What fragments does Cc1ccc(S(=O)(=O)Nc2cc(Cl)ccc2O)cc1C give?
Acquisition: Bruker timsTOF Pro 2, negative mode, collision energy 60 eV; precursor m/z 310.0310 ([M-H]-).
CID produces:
63.9624, 100;
105.0704, 30;
169.0325, 22;
121.0684, 5;
121.0662, 3;
170.0399, 2
Ion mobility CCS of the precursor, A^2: 168.1
